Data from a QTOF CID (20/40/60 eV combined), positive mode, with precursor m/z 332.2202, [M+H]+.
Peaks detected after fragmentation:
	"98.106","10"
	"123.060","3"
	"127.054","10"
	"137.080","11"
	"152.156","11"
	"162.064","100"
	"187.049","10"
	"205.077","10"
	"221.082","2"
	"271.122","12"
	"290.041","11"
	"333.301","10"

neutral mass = 331.2121
formula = C16H25N7O
groups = tertiary amine; aniline nitrogen; morpholine; pyrazole
smiles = CCN1CCOC(CNc2nnc(C)c(C)n2)C1c1ccnn1C
